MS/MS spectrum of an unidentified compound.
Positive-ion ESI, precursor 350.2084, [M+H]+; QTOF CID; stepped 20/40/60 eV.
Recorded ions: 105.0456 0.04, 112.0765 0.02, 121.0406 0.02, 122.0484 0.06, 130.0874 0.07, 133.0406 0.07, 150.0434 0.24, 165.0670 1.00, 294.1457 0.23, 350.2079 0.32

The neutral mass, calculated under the [M+H]+ assumption, is 350.2084 - 1.0073 = 349.2011 Da.
Entry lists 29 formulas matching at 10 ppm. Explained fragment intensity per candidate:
C18H27N3O4 +2.8 ppm, 87%
C12H28N7O3P +5.7 ppm, 22%
C11H24FN9O3 +7.2 ppm, 35%
C13H25F2N7O2 -7.6 ppm, 22%
We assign C18H27N3O4, which fits the MS/MS peaks best (+2.8 ppm; RDBE = 7).
Given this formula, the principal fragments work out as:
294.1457 C14H20N3O4+, loss of butene (C4H8)
165.0670 C8H9N2O2+, loss of C10H19NO2
150.0434 C7H6N2O2+, loss of C11H22NO2
133.0406 C7H5N2O+, loss of C11H23NO3
130.0874 C6H12NO2+, loss of C12H16N2O2
122.0484 C6H6N2O+, loss of C12H22NO3
105.0456 C6H5N2+, loss of C12H23NO4
Fragmentation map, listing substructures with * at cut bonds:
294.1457 *OC(=O)C1CCN(C(=O)Nc2ccc(OC)nc2C)CC1
165.0670 *C(=O)Nc1ccc(OC)nc1C
133.0406 *C(=O)Nc1ccc(*)nc1C
130.0874 *OC(=O)C1CCN(*)CC1
Output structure COc1ccc(NC(=O)N2CCC(C(=O)OC(C)(C)C)CC2)c(C)n1, formula C18H27N3O4.
